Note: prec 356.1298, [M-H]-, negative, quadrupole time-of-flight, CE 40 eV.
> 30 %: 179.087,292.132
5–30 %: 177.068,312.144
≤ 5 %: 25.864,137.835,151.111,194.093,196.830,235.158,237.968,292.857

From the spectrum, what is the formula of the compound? C20H20FNO4. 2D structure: O=C(O)c1ccc(C(=O)NCC2(c3cccc(F)c3)CCOCC2)cc1.
